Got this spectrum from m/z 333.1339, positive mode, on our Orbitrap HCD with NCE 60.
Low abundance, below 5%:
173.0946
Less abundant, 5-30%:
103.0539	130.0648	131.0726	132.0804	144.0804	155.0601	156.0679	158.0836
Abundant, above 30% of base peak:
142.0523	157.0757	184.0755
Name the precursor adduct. [M+H]+
Which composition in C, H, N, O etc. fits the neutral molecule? C19H16N4O2
Deduced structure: Cn1cc(C=NNC(=O)COc2ccccc2C#N)c2ccccc21
What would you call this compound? 2-(2-cyanophenoxy)-N'-[(1-methyl-1H-indol-3-yl)methylene]acetohydrazide
